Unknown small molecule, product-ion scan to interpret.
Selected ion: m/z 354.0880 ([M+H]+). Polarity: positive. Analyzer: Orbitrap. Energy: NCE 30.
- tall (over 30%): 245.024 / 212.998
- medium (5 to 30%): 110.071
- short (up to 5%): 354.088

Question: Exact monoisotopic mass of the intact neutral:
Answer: 353.0810
Question: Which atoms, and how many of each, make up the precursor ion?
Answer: C15H18Cl2N5O+
Question: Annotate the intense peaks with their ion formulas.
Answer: 245.024 C10H11Cl2N2O+; 212.998 C9H7Cl2N2+; 110.071 C5H8N3+
Question: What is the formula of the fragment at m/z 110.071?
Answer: C5H8N3+
Question: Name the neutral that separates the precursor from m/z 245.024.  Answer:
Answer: C5H7N3
Question: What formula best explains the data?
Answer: C15H17Cl2N5O
Question: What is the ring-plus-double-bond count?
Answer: 9
Question: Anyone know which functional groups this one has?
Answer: methoxy; pyridine; pyrrolidine; aryl chloride
Question: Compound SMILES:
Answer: COC1CC(c2nnc3n2CCC3)N(c2ncc(Cl)cc2Cl)C1
